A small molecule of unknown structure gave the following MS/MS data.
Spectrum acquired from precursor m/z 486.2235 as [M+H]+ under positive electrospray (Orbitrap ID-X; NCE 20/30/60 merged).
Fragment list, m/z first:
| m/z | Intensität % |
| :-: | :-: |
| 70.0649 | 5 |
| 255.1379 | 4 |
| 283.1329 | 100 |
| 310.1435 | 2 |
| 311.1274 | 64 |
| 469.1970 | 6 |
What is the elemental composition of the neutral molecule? C25H31N3O7. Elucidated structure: Cc1c(CC(=O)NC(CCCNC(N)=O)C(=O)O)c(=O)oc2c(C)c3occ(C(C)(C)C)c3cc12. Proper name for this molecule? EiM07-29236.
